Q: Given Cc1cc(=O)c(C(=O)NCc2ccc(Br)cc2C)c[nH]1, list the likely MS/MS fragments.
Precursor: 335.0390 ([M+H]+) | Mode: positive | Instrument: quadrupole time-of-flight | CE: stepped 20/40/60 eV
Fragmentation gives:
large (above 30% of base peak) | 182.9810
medium (5-30%) | 103.0548; 104.0624; 335.0395
small (below 5%) | 78.0468; 136.0401
